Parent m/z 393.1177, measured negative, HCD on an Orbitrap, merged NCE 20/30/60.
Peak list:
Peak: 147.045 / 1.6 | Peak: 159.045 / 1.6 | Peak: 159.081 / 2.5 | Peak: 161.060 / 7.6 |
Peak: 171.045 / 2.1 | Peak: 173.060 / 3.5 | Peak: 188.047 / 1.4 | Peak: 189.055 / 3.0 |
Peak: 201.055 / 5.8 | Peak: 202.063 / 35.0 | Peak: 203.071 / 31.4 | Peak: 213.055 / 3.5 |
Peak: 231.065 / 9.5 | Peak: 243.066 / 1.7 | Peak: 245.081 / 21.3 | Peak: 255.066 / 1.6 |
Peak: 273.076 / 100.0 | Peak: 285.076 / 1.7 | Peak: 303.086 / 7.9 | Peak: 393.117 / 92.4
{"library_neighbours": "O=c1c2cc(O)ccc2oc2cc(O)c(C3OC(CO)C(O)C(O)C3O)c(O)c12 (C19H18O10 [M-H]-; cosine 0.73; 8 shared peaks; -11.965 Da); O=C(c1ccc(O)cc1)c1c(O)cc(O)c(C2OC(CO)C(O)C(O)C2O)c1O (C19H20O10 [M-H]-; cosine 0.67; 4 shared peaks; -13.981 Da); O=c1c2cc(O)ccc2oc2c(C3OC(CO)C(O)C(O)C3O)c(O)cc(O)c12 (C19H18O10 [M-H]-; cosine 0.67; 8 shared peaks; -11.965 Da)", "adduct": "[M-H]-", "candidate_formulas": "C19H21F2N2O3P (-2.1 ppm), C19H22O9 (-3.6 ppm), C15H19ClN8O3 (-4.8 ppm), C16H22F3N2O4P (-5.0 ppm); 86 CHNOPSFCl formulas within 5 ppm", "formula": "C19H22O9", "fragments": "273.076 C15H13O5-, 203.071 C12H11O3-, 202.063 C12H10O3-", "class": "Organic oxygen compounds > Organooxygen compounds > Carbohydrates and carbohydrate conjugates", "np_class": "Polyketides > Chromanes", "smiles": "c12oc(CC(C)=O)cc(=O)c1c(C)cc(O)c2C1OC(CO)C(O)C(O)C1O", "name": "Aloeresin B", "reported_from": "Aloe vera, Aloe ferox, among others"}
